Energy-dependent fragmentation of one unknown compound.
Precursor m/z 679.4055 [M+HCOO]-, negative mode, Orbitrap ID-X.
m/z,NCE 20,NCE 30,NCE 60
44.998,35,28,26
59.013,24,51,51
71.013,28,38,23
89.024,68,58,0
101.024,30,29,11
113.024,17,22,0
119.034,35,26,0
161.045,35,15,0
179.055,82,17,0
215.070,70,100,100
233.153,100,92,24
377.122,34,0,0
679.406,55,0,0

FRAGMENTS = 233.153 C15H21O2-, 179.055 C6H11O6-, 161.045 C6H9O5-, 119.034 C4H7O4-, 113.024 C5H5O3-, 101.024 C4H5O3-, 89.024 C3H5O3-, 71.013 C3H3O2-
FORMULA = C36H58O9
NP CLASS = Terpenoids / Triterpenoids
SMILES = CC(CC=CC(C)(C)O)C1CCC2(C)C3C(OC4OC(CO)C(O)C(O)C4O)C=C4C(CCC(O)C4(C)C)C3(C=O)CCC12C
NAME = Momordicoside L
